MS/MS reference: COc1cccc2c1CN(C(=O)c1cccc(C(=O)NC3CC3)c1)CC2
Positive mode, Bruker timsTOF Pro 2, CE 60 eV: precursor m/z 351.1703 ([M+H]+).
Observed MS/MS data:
• 75.023 0.12
• 76.031 0.22
• 77.039 0.70
• 91.055 0.18
• 103.018 0.09
• 103.054 0.09
• 104.026 0.51
• 104.050 0.16
• 105.034 1.00
• 105.071 0.09
• 115.054 0.87
• 130.066 0.12
• 131.073 0.07
• 132.045 0.63
• 133.030 0.88
• 140.050 0.10
• 142.065 0.10
• 145.052 0.08
• 188.071 0.16
